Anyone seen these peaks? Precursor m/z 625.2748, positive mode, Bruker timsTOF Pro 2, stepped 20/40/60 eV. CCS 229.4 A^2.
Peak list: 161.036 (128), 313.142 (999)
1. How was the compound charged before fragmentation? [2M+H]+
2. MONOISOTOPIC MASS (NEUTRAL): 312.1335
3. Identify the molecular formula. C15H16N6O2
4. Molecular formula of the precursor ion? C30H33N12O4+
5. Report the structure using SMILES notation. CCc1nnc2n1CCN(C(=O)c1cnc3onc(C)c3c1)C2
